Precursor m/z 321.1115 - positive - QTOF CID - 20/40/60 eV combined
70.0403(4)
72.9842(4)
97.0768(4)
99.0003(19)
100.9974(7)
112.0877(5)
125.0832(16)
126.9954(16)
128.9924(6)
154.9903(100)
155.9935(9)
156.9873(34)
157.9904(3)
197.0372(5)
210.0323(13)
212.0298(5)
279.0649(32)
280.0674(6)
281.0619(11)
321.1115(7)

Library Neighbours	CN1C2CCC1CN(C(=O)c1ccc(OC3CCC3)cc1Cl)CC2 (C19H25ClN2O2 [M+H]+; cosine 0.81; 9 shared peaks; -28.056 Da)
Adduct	[M+H]+
Candidate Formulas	C15H17ClN4O2 (+0.7 ppm), C12H23ClF2O3S (+5.5 ppm), C8H19F2N4O5P (-5.9 ppm), C21H12N4 (-6.2 ppm); 72 CHNOPSFCl formulas within 10 ppm
Formula	C15H17ClN4O2
Fragments	279.0649 C12H12ClN4O2+, 154.9903 C7H4ClO2+, 99.0003 C5H4Cl+
Smiles	CC(C)Oc1ccc(Cl)cc1C(=O)N1CC(n2ccnn2)C1
